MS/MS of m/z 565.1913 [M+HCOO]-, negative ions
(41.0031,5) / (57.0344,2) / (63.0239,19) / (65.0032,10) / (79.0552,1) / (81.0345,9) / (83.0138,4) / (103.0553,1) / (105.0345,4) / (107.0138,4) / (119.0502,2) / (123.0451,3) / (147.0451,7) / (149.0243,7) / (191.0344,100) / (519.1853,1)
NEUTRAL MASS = 520.1945
CANDIDATE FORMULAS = C28H32ClF3N2S (+0.8 ppm), C28H34F2O3S2 (+2.6 ppm), C26H32O11 (-2.6 ppm), C22H28F4N4O6 (-2.7 ppm), C20H38FO10PS (+4.5 ppm); 213 CHNOPSFCl formulas within 5 ppm
FORMULA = C26H32O11
CLASS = Lipids and lipid-like molecules / Saccharolipids
NP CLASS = Polyketides; Chromanes; Chromones
SMILES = O(c1cc(O)c2c(=O)cc(C)oc2c1)C1OC(COC(=O)C2=CCC(C(C)(C)O)CC2)C(O)C(O)C1O
NAME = cypellocarpin C
REPORTED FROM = Eucalyptus cypellocarpa, Eucalyptus camaldulensis, Eucalyptus globulus
INSTRUMENT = Orbitrap ID-X, MSn scans merged into one pseudo-MS2
COLLISION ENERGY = merged NCE 15/20/40/60
